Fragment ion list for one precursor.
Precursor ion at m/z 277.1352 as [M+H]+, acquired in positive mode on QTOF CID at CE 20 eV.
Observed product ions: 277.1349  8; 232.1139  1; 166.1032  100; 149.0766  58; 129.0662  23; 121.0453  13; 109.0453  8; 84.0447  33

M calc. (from [M+H]+): 277.1352 - 1.0073 = 276.1279 Da
Got 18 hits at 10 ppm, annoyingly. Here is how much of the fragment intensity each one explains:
C6H19F2N6O2P +1.5 ppm, 76%
C15H17FN2O2 +1.9 ppm, 100%
C8H14F2N8O +7.5 ppm, 90%
With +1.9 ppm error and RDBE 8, C15H17FN2O2 fits the fragments better than the alternatives.
Diagnostic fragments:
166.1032 C10H13FN+, loss of C5H5NO2
149.0766 C10H10F+, loss of C5H8N2O2
129.0662 C5H9N2O2+, loss of C10H9F
121.0453 C8H6F+, loss of C7H12N2O2
109.0453 C7H6F+, loss of C8H12N2O2; fluorobenzyl
84.0447 C4H6NO+, loss of C11H12FNO
Confirmed: O=C1CCC(C(=O)NCC2(c3ccc(F)cc3)CC2)N1 (C15H17FN2O2).
